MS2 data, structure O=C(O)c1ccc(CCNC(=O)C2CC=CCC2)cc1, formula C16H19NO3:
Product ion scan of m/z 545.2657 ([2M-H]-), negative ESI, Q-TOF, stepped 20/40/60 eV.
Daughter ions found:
91.053:0.036,228.140:0.111,272.129:1.000
